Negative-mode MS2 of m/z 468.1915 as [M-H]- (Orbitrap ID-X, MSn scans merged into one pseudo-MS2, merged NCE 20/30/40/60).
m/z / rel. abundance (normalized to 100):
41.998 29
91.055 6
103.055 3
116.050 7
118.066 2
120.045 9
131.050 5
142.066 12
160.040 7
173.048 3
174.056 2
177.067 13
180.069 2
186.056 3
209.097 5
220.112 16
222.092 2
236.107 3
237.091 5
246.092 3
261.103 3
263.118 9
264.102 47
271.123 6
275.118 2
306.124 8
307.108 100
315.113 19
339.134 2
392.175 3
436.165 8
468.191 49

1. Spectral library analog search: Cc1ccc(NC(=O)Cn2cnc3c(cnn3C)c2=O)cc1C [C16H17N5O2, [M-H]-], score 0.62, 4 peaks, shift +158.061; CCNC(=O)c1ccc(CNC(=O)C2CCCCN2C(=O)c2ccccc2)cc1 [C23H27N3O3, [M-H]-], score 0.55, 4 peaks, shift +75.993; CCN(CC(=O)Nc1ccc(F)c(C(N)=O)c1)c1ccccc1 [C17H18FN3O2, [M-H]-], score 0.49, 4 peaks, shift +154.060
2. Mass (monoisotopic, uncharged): 469.2002
3. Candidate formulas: C28H27N3O4 (-2.9 ppm), C19H36Cl2F3NO4 (+3.0 ppm), C16H33ClFN9S2 (+3.2 ppm), C24H37ClNO2PS (+3.5 ppm); 99 CHNOPSFCl formulas within 5 ppm
4. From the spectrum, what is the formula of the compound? C28H27N3O4
5. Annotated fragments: 307.108 C18H15N2O3-, 264.102 C17H14NO2-, 41.998 CNO-
6. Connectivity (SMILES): COC(=O)C(Cc1ccccc1)NC(=O)C(Cc1c[nH]c2ccccc12)NC(=O)c1ccccc1
